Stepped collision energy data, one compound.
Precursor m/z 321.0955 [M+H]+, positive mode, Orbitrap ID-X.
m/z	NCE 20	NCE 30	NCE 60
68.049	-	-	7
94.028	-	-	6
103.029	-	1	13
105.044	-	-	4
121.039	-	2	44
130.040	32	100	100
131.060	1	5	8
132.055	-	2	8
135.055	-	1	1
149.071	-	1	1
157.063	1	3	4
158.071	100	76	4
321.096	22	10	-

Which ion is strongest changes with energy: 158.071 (C9H8N3+) at the low end, 130.040 (C7H4N3+) at the high end.
FRAGMENTS	158.071 C9H8N3+; 130.040 C7H4N3+; 103.029 C6H3N2+
FORMULA	C15H11F3N4O
SMILES	N#Cc1ncccc1N1CC(Oc2ccnc(C(F)(F)F)c2)C1
NAME	3-(3-{[2-(trifluoromethyl)pyridin-4-yl]oxy}azetidin-1-yl)pyridine-2-carbonitrile
